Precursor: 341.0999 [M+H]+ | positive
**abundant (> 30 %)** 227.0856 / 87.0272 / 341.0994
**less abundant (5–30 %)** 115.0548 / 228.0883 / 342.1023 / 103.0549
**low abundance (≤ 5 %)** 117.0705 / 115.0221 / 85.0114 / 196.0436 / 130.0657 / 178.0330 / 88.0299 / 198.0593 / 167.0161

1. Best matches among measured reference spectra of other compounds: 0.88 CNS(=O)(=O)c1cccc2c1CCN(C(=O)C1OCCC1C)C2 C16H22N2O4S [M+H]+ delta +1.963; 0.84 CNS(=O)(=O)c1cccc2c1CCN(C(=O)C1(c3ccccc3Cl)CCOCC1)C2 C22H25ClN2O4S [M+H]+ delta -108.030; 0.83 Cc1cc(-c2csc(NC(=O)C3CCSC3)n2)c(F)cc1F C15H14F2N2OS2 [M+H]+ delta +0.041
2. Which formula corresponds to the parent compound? C15H20N2O3S2
3. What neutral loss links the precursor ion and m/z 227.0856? C5H6OS
4. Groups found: amide, sulfonamide, thioether, benzene ring
5. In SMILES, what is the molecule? CNS(=O)(=O)c1cccc2c1CCN(C(=O)C1CCSC1)C2
6. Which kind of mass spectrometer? Bruker timsTOF Pro 2
7. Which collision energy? stepped 20/40/60 eV
8. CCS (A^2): 179.3
